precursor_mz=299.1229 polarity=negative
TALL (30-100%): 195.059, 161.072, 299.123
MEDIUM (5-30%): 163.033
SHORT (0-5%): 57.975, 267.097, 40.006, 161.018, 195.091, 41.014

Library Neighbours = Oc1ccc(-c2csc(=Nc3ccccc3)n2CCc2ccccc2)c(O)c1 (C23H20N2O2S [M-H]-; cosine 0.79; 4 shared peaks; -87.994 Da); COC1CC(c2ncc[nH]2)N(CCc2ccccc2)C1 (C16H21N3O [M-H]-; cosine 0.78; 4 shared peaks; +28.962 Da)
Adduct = [M-H]-
Formula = C17H20N2OS
Smiles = COc1ccccc1CNC(=S)NCCc1ccccc1
Instrument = Orbitrap ID-X
Collision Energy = stepped or merged NCE 15/20/60
